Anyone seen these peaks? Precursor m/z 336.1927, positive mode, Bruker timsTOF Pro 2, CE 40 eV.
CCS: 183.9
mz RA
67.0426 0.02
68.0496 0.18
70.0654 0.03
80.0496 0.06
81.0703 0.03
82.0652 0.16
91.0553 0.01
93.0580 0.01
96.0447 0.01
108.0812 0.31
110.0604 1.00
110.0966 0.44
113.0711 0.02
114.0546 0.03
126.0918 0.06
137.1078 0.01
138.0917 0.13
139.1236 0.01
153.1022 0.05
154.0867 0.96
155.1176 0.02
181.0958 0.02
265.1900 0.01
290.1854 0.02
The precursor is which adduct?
[M+H]+
Top-ranked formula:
C17H25N3O4
Structure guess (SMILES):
CCc1noc(CC)c1CNC(=O)C1CCC(C(=O)O)N1C1CC1
